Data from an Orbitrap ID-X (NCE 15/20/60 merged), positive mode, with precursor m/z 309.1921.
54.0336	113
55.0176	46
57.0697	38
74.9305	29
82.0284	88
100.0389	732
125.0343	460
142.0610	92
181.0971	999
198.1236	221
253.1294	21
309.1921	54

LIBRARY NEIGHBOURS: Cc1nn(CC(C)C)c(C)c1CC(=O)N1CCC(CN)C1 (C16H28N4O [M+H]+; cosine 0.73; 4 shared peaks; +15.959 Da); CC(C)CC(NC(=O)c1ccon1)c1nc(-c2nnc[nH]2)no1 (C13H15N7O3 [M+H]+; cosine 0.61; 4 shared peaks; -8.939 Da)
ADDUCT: [M+H]+
NEUTRAL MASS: 308.1848
CANDIDATE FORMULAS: C15H24N4O3 (-0.1 ppm), C15H32O2S2 (+1.5 ppm), C9H25N8O2P (+3.3 ppm), C12H25FN4O4 (-3.8 ppm); 7 CHNOPSFCl formulas within 5 ppm
FORMULA: C15H24N4O3
GROUPS: urea; pyrimidine
SMILES: CC(C)(C)n1cc(CNC(=O)NCC2CCC2)c(=O)[nH]c1=O
